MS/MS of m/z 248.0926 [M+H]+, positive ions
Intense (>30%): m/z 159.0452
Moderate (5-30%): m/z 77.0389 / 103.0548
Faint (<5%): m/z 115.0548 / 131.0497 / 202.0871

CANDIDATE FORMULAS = C13H13NO4 (+3.5 ppm), C11H15F2NOS (+4.4 ppm), C11H18FNS2 (-4.6 ppm); 14 CHNOPSFCl formulas within 10 ppm
FORMULA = C13H13NO4
FRAGMENTS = 202.0871 C12H12NO2+; 159.0452 C10H7O2+; 103.0548 C8H7+; 77.0389 C6H5+
SMILES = Cc1c(C(=O)NC(C)C(=O)O)oc2ccccc12
INSTRUMENT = Bruker timsTOF Pro 2
COLLISION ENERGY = 20/40/60 eV combined
